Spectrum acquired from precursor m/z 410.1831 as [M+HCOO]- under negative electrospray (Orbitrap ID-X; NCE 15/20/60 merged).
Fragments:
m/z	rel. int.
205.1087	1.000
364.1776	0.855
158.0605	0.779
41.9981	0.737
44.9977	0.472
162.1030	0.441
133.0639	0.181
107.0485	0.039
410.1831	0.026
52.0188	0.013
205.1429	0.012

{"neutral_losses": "CH2O2 (formic acid from the adduct) to 364.1776", "diagnostic_ions": "41.9981 = cyanate", "formula": "C20H23N5O2", "groups": "lactam; urea; benzene ring; pyridine; pyrrolidine", "smiles": "O=C(Nc1ccc(N2CCCC2)nc1)NC1CC(=O)N(c2ccccc2)C1", "name": "3-(5-oxo-1-phenylpyrrolidin-3-yl)-1-[6-(pyrrolidin-1-yl)pyridin-3-yl]urea"}
